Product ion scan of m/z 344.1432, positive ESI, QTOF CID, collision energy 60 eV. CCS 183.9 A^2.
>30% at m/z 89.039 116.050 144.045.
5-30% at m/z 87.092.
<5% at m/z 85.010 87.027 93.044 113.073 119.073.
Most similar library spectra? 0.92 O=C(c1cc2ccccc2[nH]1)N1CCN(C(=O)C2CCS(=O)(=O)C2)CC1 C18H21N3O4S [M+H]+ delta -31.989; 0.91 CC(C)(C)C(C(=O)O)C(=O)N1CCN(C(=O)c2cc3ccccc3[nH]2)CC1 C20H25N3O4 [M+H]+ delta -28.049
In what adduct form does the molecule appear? [M+H]+
Possible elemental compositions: C18H21N3O2S (+1.4 ppm), C11H26N3O5PS (+8.3 ppm), C10H19F6N3O3 (+8.3 ppm); 59 CHNOPSFCl formulas within 10 ppm
Q: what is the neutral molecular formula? C18H21N3O2S
If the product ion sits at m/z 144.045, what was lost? C9H16N2OS
Annotation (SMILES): C=CCSCC(=O)N1CCN(C(=O)c2cc3ccccc3[nH]2)CC1
